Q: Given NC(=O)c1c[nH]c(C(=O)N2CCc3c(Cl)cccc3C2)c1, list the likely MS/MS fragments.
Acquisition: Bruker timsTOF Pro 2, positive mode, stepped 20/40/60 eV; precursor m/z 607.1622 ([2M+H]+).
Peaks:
94.030:3[C5H4NO+] 137.035:13[C6H5N2O2+] 151.031:2[C9H8Cl+] 168.058:30[C9H11ClN+] 194.037:15[C10H9ClNO+] 304.085:100[C15H15ClN3O2+]
Collision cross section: 226.5
